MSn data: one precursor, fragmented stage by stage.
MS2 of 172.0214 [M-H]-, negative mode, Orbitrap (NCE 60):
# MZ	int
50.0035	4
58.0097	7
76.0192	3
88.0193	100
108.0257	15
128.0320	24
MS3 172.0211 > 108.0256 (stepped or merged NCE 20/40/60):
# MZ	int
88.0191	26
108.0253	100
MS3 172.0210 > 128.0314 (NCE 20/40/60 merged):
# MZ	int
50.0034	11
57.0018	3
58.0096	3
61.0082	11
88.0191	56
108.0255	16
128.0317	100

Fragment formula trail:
C7H4F2NO2- -(CHFO2)-> C6H3FN-
C7H4F2NO2- -(CO2)-> C6H4F2N-
Which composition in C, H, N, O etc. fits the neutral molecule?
C7H5F2NO2
What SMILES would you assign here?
O=C(O)c1ccc(C(F)F)nc1
Proper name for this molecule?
6-(DIFLUOROMETHYL)NICOTINIC ACID
